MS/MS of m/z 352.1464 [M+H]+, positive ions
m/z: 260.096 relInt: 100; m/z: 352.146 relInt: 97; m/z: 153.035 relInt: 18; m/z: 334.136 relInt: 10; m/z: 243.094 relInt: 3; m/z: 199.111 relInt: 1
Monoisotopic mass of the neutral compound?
351.1383
Formulas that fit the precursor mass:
C17H19F2N3O3 (-0.9 ppm), C20H18FN3O2 (+2.3 ppm), C19H23ClFNO2 (-2.9 ppm), C10H24F2N3O6P (+5.8 ppm); 69 CHNOPSFCl formulas within 10 ppm
Formula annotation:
C20H18FN3O2
Exercise: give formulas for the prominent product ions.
334.136 C20H17FN3O+, 260.096 C14H13FN2O2+, 243.094 C14H12FN2O+, 153.035 C8H6FO2+
Neutral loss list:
H2O (water) to 334.136
Structure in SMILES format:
COc1ccc(F)cc1C(=O)Nc1ccc(NCc2ccccn2)cc1
Which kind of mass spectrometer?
Bruker timsTOF Pro 2
Which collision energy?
20 eV
CCS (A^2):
192.4
